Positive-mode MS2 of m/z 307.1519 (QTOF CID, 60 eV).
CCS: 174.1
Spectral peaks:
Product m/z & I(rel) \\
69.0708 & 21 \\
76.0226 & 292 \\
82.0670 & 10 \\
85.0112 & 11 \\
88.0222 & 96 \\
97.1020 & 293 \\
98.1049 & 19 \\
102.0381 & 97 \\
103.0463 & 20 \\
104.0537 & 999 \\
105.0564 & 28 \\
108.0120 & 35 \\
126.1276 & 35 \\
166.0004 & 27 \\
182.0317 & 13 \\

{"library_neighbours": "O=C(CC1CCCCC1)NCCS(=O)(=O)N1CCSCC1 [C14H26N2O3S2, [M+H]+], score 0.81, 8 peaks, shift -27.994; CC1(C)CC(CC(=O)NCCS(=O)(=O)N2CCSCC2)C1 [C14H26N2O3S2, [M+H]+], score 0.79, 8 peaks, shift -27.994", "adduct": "[M+H]+", "candidate_formulas": "C18H23FOS (-2.4 ppm), C13H26N2O2S2 (+3.4 ppm), C8H18F4N6O2 (+6.2 ppm), C21H19FO (+8.6 ppm); 31 CHNOPSFCl formulas within 10 ppm", "formula": "C13H26N2O2S2", "precursor_ion": "C13H27N2O2S2+", "fragments": "126.1276 C8H16N+; 108.0120 C2H6NO2S+; 104.0537 C4H10NS+; 102.0381 C4H8NS+; 97.1020 C7H13+; 88.0222 C3H6NS+; 76.0226 C2H6NS+", "smiles": "S1CCN(S(=O)(=O)CCNC2CCCC2(C)C)CC1"}
